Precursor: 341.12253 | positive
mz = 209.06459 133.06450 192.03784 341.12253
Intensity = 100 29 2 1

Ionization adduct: [M+H]+. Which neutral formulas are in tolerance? C7H17ClF4N8O (+0.8 ppm), C9H21Cl2F3N6 (-1.3 ppm), C15H15F3N4O2 (+1.6 ppm); 36 CHNOPSFCl formulas within 5 ppm. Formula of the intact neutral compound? C15H15F3N4O2. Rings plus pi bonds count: 9. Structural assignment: O=C(Nc1cnn(CC(F)(F)F)c1)NC1c2ccccc2CC1O. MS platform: Orbitrap ID-X. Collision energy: 15% (normalized).
